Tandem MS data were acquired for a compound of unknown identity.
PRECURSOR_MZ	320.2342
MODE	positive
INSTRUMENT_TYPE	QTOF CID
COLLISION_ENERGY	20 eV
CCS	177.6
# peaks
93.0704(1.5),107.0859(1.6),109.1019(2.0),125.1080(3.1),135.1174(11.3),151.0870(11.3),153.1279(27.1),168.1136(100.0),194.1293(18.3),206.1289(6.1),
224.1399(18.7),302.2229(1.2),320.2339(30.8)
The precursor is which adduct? [M+H]+. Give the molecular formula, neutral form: C18H29N3O2. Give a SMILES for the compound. CC1(C#N)CCCN(C(=O)NC2CCOC3(CCCCC3)C2)C1. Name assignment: 3-cyano-3-methyl-N-{1-oxaspiro[5.5]undecan-4-yl}piperidine-1-carboxamide.
